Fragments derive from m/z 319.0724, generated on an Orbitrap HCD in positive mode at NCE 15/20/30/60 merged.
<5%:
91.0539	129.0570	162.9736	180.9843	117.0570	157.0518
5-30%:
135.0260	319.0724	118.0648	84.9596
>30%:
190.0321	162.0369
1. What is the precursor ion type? [M+H]+
2. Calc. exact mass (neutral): 318.0650
3. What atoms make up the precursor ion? C13H14F3N2O2S+
4. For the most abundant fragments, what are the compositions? 190.0321 C10H8NOS+, 162.0369 C9H8NS+
5. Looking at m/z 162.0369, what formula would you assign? C9H8NS+
6. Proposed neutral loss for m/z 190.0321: C3H6F3NO
7. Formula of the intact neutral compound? C13H13F3N2O2S
8. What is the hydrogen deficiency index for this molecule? 7
9. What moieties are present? amide, alcohol, thiophene, trifluoromethyl
10. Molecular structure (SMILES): Cc1ccc(-c2c[nH]cc2C(=O)NCC(O)C(F)(F)F)s1
